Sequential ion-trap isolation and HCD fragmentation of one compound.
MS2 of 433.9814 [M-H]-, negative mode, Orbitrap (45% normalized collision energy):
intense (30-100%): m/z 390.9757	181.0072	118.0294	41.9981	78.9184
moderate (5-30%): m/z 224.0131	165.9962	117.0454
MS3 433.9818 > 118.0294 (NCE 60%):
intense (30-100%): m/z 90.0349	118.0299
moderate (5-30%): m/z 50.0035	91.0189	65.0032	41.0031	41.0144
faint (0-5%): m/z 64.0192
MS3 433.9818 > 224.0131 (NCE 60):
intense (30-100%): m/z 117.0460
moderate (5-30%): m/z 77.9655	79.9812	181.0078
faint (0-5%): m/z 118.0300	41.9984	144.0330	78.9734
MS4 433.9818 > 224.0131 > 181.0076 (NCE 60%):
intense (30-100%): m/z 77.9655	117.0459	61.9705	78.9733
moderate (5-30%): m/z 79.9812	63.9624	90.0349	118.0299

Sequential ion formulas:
C17H13BrN3O4S- -(C9H7BrO)-> C8H6N3O3S- -(CHNO)-> C7H5N2O2S-
Based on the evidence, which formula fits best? C17H14BrN3O4S
Structure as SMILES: c1(-c2cccc(S(=O)(=O)NC(=O)Cc3ccc(Br)cc3C)c2)nnco1
